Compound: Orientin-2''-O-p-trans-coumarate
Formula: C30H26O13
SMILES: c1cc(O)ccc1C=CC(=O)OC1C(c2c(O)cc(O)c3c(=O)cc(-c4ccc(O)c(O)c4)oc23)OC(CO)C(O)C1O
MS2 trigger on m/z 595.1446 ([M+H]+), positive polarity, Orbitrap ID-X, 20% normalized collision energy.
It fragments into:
147.043(35%) C9H7O2+|287.055(5%) C15H11O6+|309.096(3%) C15H17O7+|311.055(3%) C17H11O6+|329.065(4%) C17H13O7+|431.097(6%) C21H19O10+|449.108(11%) C21H21O11+|475.102(6%) C26H19O9+|595.145(100%) C30H27O13+
